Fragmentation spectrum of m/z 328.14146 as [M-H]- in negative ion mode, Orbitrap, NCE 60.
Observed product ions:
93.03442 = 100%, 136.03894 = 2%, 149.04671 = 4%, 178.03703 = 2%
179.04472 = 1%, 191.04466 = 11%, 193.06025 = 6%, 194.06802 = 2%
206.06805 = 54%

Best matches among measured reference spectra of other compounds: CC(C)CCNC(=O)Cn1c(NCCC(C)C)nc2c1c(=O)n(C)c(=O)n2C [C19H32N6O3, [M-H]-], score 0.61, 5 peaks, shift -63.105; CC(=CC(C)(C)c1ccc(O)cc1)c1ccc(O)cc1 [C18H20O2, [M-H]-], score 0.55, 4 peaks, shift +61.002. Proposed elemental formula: C16H19N5O3. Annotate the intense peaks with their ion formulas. 206.06805 C8H8N5O2-, 191.04466 C7H5N5O2-, 93.03442 C6H5O-. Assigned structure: Cn1c(=O)c2c(nc(N)n2CCCOc2ccccc2)n(C)c1=O.
